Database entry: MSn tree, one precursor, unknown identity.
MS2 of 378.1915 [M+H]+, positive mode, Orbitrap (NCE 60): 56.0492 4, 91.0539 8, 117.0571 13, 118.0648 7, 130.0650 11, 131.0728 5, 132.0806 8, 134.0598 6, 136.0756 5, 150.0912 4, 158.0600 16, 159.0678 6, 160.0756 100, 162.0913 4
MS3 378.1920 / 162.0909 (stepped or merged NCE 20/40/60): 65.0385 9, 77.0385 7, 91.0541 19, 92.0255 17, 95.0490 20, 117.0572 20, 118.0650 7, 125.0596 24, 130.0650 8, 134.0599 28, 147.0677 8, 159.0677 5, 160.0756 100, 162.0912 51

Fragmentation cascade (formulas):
C21H24N5O2+, minus C11H12N4O gives C10H12NO+
FORMULA	C21H23N5O2
NAME	1-(3-methoxyphenyl)-4-[1-(4-methylphenyl)-1H-1,2,3-triazole-4-carbonyl]piperazine
SMILES	COc1cccc(N2CCN(C(=O)c3cn(-c4ccc(C)cc4)nn3)CC2)c1
